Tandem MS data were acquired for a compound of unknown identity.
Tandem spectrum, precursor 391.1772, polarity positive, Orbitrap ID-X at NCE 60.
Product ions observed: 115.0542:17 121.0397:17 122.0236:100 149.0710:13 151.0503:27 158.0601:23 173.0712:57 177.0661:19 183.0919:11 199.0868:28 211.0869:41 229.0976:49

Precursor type [M+H]+; M(neutral) = 391.1772 - 1.0073 = 390.1699 Da.
54 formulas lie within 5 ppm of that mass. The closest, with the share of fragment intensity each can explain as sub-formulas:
C19H23FN4O4 -1.1 ppm, 100%
C22H22N4O3 +1.9 ppm, 100%
C20H27N2O4P -2.4 ppm, 100%
C21H27ClN2O3 -2.8 ppm, 100%
C12H20F2N10O3 +2.9 ppm, 90%
Coverage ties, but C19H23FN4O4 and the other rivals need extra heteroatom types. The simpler C22H22N4O3 is right (+1.9 ppm; RDBE 14).
Interpreting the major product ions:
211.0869 C13H11N2O+, loss of C9H12N2O2
199.0868 C12H11N2O+, loss of C10H12N2O2
173.0712 C10H9N2O+, loss of C12H14N2O2
151.0503 C7H7N2O2+, loss of C15H16N2O
122.0236 C6H4NO2+, loss of C16H19N3O
Fragment-to-structure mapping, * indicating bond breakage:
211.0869 *CC(C*)n1nc(-c2ccccc2)ccc1=O
173.0712 *n1nc(-c2ccccc2)ccc1=O
122.0236 *Oc1ccc(C(*)=O)cn1
The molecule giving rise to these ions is CC(C)Oc1ccc(C(=O)N2CC(n3nc(-c4ccccc4)ccc3=O)C2)cn1 (C22H22N4O3).
